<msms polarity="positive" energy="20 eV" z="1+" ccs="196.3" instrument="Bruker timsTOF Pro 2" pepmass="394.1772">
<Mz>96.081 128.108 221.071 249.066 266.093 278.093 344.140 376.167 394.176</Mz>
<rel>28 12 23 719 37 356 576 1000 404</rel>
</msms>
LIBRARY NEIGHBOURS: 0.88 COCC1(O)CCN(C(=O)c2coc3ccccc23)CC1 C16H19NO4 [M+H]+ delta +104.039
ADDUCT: [M+H]+
CANDIDATE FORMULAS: C15H28F4NO4P (+1.8 ppm), C14H27F4N3O3S (-2.5 ppm), C22H23N3O4 (+2.7 ppm), C11H25F2N5O8 (+7.1 ppm), C14H30ClF2N3O3S (+8.8 ppm); 95 CHNOPSFCl formulas within 10 ppm
FORMULA: C22H23N3O4
RDBE: 13
SMILES: COCC1(O)CCN(C(=O)c2nn(-c3ccccc3)c(=O)c3ccccc23)CC1
NAME: 4-[4-hydroxy-4-(methoxymethyl)piperidine-1-carbonyl]-2-phenyl-1,2-dihydrophthalazin-1-one
